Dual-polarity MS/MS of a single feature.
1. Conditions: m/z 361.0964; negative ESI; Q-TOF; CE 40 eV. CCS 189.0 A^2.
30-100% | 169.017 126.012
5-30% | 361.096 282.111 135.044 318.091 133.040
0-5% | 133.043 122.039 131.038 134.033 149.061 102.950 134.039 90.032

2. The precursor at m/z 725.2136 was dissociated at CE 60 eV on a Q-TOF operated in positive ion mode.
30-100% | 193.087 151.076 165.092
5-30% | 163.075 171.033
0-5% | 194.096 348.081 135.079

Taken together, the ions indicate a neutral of 362.1037 from 361.0964 as [M-H]-; 362.1032 from 725.2136 as [2M+H]+.
Formula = C18H19ClN2O4
Fragments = from the [M-H]- precursor, 318.091 C17H17ClNO3-, 282.111 C17H16NO3-, 169.017 C7H6ClN2O-, 135.044 C8H7O2-, 126.012 C6H5ClN-
Smiles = COc1cc(CCC(=O)Nc2ccc(Cl)c(C(N)=O)c2)cc(OC)c1
